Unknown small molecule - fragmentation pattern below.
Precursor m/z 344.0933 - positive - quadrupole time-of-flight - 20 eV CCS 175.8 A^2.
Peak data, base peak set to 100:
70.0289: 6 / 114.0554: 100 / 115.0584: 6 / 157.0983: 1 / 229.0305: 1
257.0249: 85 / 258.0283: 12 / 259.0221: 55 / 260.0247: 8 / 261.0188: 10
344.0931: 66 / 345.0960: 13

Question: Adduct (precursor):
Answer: [M+H]+
Question: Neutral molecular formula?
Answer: C15H19Cl2N3O2
Question: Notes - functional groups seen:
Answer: aniline nitrogen; urea; benzene ring; piperazine; morpholine; aryl chloride
Question: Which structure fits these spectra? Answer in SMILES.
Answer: O=C(N1CCOCC1)N1CCN(c2cc(Cl)ccc2Cl)CC1
